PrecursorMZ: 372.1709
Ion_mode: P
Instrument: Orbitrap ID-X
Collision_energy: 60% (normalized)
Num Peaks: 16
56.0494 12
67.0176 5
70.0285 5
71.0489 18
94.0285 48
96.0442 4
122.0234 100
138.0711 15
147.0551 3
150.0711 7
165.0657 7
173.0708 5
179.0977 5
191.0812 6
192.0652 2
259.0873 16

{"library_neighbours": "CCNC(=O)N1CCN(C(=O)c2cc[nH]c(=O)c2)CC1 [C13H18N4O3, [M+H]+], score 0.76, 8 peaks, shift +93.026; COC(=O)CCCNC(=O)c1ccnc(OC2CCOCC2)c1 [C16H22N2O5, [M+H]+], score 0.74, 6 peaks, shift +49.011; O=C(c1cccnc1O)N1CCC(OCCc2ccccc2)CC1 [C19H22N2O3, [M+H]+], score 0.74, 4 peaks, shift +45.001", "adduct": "[M+H]+", "candidate_formulas": "C15H31ClNO5P (+2.1 ppm), C20H22FN3O3 (-2.4 ppm), C13H27FN3O6P (+4.0 ppm), C18H21F4N3O (+4.2 ppm), C13H28ClFN5O2P (-4.6 ppm); 38 CHNOPSFCl formulas within 5 ppm", "formula": "C20H22FN3O3", "fragments": "191.0812 C10H11N2O2+; 165.0657 C8H9N2O2+; 150.0711 C9H9FN+; 138.0711 C8H9FN+; 122.0234 C6H4NO2+; 94.0285 C5H4NO+; 71.0489 C4H7O+; 56.0494 C3H6N+", "rdbe": "11", "groups": "amide, aniline nitrogen, benzene ring, pyridine, piperazine, aryl fluoride", "smiles": "O=C(c1ccnc(OC2CCOC2)c1)N1CCN(c2ccc(F)cc2)CC1"}
